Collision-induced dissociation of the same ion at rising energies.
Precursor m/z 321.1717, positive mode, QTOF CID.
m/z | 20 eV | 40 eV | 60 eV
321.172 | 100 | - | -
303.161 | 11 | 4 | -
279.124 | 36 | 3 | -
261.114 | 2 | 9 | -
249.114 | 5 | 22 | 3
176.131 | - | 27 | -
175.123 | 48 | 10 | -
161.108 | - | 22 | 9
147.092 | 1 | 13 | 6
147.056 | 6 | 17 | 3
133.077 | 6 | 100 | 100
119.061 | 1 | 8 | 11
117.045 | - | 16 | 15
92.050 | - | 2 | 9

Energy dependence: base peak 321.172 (C19H21N4O+) at low CE -> 133.077 (C8H9N2+) at high CE.
Adduct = [M+H]+
Fragments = 303.161 C19H19N4+; 279.124 C16H15N4O+; 249.114 C15H13N4+; 176.131 C11H16N2+; 175.123 C11H15N2+; 161.108 C10H13N2+; 147.092 C9H11N2+; 147.056 C8H7N2O+
Formula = C19H20N4O
Name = 6-(2,5-dimethyl-2,3,4,5-tetrahydro-1H-1,5-benzodiazepine-1-carbonyl)-2-methylpyridine-3-carbonitrile
Smiles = Cc1nc(C(=O)N2c3ccccc3N(C)CCC2C)ccc1C#N
